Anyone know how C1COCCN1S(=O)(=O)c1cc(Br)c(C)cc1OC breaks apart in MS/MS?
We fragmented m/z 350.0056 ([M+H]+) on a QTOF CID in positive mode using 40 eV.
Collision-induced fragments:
86.0602	0.22 (C4H8NO+)
89.0382	0.09 (C7H5+)
90.0463	0.35 (C7H6+)
91.0540	0.50 (C7H7+)
92.0621	0.75 (C7H8+)
108.0570	0.27
119.0498	0.09 (C8H7O+)
120.0573	0.31 (C8H8O+)
168.9654	1.00 (C7H6Br+)
172.9776	0.09
183.9517	0.11 (C7H5BrO+)
185.9496	0.15
196.9710	0.08
214.9706	0.09
Ion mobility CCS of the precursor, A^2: 164.1
